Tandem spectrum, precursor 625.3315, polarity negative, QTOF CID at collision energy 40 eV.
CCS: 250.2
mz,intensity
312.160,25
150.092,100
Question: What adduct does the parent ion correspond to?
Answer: [2M-H]-
Question: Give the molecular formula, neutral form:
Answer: C19H23NO3
Question: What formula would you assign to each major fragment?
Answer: 312.160 C19H22NO3-, 150.092 C9H12NO-
Question: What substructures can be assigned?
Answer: carboxylic acid; amide; benzene ring
Question: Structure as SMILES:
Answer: C12C=CC(CC1)C(C(=O)NCC(C)(C(=O)O)c1ccccc1)C2
